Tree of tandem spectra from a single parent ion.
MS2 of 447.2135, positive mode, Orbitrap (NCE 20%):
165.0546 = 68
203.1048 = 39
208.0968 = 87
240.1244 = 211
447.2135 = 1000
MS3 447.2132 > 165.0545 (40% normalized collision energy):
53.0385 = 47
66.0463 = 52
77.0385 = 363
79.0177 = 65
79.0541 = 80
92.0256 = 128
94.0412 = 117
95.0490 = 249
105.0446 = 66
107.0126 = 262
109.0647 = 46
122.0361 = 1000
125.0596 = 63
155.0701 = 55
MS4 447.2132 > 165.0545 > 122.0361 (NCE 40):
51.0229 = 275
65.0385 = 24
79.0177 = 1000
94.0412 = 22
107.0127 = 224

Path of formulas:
C24H27N6O3+ -(C15H18N6)-> C9H9O3+ -(C2H3O)-> C7H6O2+
1. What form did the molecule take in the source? [M+H]+
2. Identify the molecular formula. C24H26N6O3
3. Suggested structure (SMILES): COc1cc(OC)cc(C(=O)NCCn2ncc3c(NCCc4ccccc4)ncnc32)c1
